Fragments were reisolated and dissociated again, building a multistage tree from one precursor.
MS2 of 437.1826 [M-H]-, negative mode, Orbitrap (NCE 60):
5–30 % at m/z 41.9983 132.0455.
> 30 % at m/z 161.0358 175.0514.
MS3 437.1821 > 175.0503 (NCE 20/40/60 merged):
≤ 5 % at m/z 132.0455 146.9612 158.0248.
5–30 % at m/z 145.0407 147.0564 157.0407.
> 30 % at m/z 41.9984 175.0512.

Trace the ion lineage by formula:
C23H25N4O5- -(C14H18N2O3)-> C9H7N2O2-
{"formula": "C23H26N4O5", "smiles": "O=C(CCn1c(=O)c2ccccc2n(CC(=O)NC2CCCC2)c1=O)NCc1ccco1"}
